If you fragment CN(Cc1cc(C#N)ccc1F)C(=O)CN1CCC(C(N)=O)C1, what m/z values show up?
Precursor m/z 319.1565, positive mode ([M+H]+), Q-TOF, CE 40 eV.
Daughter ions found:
strong (>30%): 98.060 127.087
medium (5-30%): 70.065 82.065 110.060
CCS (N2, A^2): 178.5
